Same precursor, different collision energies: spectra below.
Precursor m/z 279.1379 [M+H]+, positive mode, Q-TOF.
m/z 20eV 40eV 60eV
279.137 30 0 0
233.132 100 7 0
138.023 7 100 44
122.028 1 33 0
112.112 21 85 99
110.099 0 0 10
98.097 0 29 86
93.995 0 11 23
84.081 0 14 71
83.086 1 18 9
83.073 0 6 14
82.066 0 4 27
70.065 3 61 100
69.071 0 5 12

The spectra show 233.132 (C10H21N2O2S+) as the strongest signal at low energy, with 70.065 (C4H8N+) taking its place at high energy.
Q: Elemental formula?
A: C11H22N2O4S
Q: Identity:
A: 2-{[(4-ethylpiperidin-1-yl)sulfonyl](methyl)amino}propanoic acid
Q: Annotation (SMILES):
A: CCC1CCN(S(=O)(=O)N(C)C(C)C(=O)O)CC1
